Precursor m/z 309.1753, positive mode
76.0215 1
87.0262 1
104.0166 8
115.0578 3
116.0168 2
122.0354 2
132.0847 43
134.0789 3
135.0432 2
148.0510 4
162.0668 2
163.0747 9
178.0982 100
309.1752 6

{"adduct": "[M+H]+", "candidate_formulas": "C15H30ClO2P (+2.7 ppm), C15H24N4OS (+3.1 ppm), C13H26FN2O3P (+4.9 ppm), C12H22F2N4O3 (+6.6 ppm), C14H28O5S (+7.4 ppm); 22 CHNOPSFCl formulas within 10 ppm", "formula": "C15H24N4OS", "fragments": "178.0982 C9H12N3O+, 163.0747 C8H9N3O+, 148.0510 C7H6N3O+, 132.0847 C6H14NS+, 115.0578 C6H11S+, 104.0166 C3H6NOS+", "smiles": "C(=O)(Nc1ccc(C(C)(C)C)nn1)N1CCSCCC1C", "instrument": "Bruker timsTOF Pro 2", "collision_energy": "stepped 20/40/60 eV", "ccs": "180.6"}
